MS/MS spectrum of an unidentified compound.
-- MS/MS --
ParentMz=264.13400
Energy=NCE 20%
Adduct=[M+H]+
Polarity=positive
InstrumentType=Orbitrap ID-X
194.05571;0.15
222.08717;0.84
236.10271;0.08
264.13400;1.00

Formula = C13H17N3O3
Rdbe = 7
Smiles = CCOC(=O)c1cc(=O)[nH]c2c1c(C)nn2C(C)C
